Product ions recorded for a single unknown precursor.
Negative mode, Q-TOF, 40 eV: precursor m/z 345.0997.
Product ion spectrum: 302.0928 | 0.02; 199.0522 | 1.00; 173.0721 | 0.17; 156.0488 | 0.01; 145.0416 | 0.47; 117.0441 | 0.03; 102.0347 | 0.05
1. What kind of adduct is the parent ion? [M-H]-
2. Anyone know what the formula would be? C19H14N4O3
3. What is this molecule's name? N-(4-hydroxy-2-methylquinolin-6-yl)-4-oxo-3,4-dihydrophthalazine-1-carboxamide
4. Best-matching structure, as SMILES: Cc1cc(O)c2cc(NC(=O)c3n[nH]c(=O)c4ccccc34)ccc2n1
